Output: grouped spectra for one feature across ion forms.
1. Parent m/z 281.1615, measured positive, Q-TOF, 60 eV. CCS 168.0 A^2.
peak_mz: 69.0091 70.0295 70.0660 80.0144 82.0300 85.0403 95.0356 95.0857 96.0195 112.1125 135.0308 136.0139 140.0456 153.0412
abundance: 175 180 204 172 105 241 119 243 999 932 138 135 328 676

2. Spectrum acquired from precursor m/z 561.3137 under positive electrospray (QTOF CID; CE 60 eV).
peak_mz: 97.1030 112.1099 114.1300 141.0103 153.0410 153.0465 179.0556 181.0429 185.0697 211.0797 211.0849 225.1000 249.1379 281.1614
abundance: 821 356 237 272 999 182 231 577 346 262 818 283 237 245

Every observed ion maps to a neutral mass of 280.1542 from 281.1615 as [M+H]+; 280.1532 from 561.3137 as [2M+H]+.
{"formula": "C13H20N4O3", "fragments": "from the [M+H]+ precursor, 153.0412 C5H5N4O2+; 140.0456 C5H6N3O2+; 112.1125 C7H14N+; 96.0195 C3H2N3O+; 95.0857 C7H11+", "smiles": "n1nn(CC(=O)N2C(C)CCCC2C)cc1C(=O)OC", "name": "methyl 1-[2-(2,6-dimethylpiperidin-1-yl)-2-oxoethyl]-1H-1,2,3-triazole-4-carboxylate"}
